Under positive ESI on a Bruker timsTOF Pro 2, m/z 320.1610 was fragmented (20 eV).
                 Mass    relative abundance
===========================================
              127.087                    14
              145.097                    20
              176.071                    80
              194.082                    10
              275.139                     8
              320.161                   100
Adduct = [M+H]+
Formula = C16H21N3O4
Smiles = C1CCCc2cc(C(=O)N3CCCC(O)(C(N)=O)C3)c(=O)[nH]c21
